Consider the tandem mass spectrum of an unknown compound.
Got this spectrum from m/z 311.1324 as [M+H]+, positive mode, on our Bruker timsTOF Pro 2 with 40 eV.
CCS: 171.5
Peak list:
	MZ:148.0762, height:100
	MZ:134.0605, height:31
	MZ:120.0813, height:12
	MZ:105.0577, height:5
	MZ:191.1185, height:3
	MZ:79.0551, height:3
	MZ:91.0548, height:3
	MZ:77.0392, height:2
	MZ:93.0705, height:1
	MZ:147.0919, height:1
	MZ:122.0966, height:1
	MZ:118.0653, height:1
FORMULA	C14H16F2N4O2
GROUPS	amide; aniline nitrogen; benzene ring
SMILES	CC(NC(=O)c1ccc(N(C)C)cc1)c1noc(C(F)F)n1
